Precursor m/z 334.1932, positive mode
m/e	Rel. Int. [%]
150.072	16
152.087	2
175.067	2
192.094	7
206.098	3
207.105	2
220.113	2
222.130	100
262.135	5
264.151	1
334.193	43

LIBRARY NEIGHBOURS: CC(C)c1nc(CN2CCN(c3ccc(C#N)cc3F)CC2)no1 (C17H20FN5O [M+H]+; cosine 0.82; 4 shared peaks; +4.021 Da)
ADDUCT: [M+H]+
FORMULA: C18H24FN3O2
PRECURSOR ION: C18H25FN3O2+
FRAGMENTS: 262.135 C14H17FN3O+, 222.130 C13H17FNO+, 192.094 C10H11FN3+, 150.072 C9H9FN+
SMILES: CC(C)c1nc(CN2CC(c3cccc(F)c3)OCC2(C)C)no1
INSTRUMENT: Bruker timsTOF Pro 2
COLLISION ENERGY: 20 eV
CCS: 182.8
